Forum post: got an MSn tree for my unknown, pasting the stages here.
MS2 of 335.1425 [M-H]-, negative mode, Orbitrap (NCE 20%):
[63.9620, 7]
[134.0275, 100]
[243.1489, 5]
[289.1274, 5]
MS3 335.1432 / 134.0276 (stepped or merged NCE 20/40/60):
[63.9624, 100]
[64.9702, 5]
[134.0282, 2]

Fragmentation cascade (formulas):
C17H23N2O3S-, minus C13H15NO gives C4H8NO2S-
FORMULA	C17H24N2O3S
SMILES	O=C(NC(c1ccccc1)C1CCCC1)N1CCS(=O)(=O)CC1
